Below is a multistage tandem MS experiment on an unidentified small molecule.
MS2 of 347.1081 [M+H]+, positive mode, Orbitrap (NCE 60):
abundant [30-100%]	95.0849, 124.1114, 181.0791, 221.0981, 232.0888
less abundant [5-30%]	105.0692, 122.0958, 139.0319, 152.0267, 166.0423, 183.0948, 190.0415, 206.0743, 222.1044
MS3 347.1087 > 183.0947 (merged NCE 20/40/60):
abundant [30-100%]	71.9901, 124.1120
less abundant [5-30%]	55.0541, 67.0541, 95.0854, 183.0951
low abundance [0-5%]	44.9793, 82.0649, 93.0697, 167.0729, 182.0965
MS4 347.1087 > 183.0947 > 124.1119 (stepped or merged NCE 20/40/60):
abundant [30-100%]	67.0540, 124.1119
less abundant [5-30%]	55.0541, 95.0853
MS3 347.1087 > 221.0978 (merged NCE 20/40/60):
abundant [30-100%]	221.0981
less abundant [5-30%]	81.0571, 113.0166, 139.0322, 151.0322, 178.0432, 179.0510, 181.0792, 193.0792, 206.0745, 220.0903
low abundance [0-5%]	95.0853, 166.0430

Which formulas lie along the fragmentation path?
C17H20ClN4S+ -(C8H5ClN2)-> C9H15N2S+ -(CHNS)-> C8H14N+
C17H20ClN4S+ -(C6H5ClN)-> C11H15N3S+
Give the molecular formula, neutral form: C17H19ClN4S
Candidate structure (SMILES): CC1CCC2(CC1)C(Nc1cccc(Cl)c1)=NC(=S)N2CC#N
